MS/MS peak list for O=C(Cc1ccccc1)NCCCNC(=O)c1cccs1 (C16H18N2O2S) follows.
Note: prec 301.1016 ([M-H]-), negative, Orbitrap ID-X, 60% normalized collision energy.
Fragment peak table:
{"peaks": [[91.0547, 9], [82.9955, 100], [41.9980, 57]]}
